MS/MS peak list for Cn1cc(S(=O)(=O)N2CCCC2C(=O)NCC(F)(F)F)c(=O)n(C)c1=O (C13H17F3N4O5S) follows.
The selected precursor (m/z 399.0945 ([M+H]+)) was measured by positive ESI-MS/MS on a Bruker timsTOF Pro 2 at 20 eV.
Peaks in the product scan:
<mass>272.0721 399.0895 171.0211 187.0168</mass>
<I>999 128 109 86</I>
<annotation>"" "" "" "C6H7N2O3S+"</annotation>
